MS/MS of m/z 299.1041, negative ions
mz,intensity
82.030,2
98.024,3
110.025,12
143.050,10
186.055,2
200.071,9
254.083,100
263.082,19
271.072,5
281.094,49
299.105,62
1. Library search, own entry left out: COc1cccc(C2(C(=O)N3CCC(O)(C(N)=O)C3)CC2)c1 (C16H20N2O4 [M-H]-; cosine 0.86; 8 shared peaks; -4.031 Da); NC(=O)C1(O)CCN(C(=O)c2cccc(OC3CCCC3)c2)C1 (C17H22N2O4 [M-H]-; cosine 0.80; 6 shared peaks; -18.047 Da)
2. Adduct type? [M-H]-
3. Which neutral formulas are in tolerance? C16H16N2O4 (+1.2 ppm), C10H22Cl2N4O2 (-2.0 ppm), C9H21FN4O2S2 (+7.9 ppm), C9H21N2O7P (+9.1 ppm); 42 CHNOPSFCl formulas within 10 ppm
4. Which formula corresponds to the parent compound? C16H16N2O4
5. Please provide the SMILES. NC(=O)C1(O)CCN(C(=O)c2ccc(-c3ccccc3)o2)C1
6. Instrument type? Bruker timsTOF Pro 2
7. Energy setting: 20 eV
8. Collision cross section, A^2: 175.8
